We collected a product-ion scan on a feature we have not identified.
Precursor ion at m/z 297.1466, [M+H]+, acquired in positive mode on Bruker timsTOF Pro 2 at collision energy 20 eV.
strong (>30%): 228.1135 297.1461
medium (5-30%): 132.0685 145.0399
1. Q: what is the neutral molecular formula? C15H16N6O
2. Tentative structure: O=C(c1ccc2nccn2c1)N1CCCC1Cn1ccnn1
